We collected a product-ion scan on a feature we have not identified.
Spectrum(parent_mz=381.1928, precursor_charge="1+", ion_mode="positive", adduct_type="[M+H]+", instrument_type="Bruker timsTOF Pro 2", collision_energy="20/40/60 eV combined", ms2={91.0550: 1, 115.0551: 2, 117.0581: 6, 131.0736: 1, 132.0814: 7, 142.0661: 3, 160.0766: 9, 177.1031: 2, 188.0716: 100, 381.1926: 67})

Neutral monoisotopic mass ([M+H]+): 381.1928 - 1.0073 = 380.1855 Da
Candidates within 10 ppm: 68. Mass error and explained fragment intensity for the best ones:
C14H24N10OS 0.0 ppm, 100%
C18H25FN4O4 -1.2 ppm, 100%
C21H24N4O3 +1.8 ppm, 100%
Candidate C21H24N4O3 preferred (+1.8 ppm, RDBE 12); candidates such as C14H24N10OS achieve the same coverage only with more heteroatom kinds.
MS2 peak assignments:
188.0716 C11H10NO2+, loss of C10H15N3O
160.0766 C10H10NO+, loss of C11H15N3O2
132.0814 C9H10N+, loss of C12H15N3O3
117.0581 C8H7N+, loss of C13H18N3O3
The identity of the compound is CN1C(=O)CCc2cc(C(=O)NCc3cccc(N4CCOCC4)n3)ccc21, formula C21H24N4O3.
